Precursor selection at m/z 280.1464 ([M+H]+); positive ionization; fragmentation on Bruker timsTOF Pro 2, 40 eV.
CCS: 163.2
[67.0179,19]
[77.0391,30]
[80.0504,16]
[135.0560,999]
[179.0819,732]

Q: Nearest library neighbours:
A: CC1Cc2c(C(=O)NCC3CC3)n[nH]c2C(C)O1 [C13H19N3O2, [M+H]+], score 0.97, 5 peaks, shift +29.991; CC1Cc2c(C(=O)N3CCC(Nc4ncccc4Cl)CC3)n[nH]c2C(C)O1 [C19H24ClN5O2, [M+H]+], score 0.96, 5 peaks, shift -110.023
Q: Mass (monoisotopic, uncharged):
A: 279.1383
Q: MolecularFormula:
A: C14H18FN3O2
Q: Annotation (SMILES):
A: [nH]1nc(C(=O)N2CCC=C(F)C2)c2c1C(C)OC(C)C2
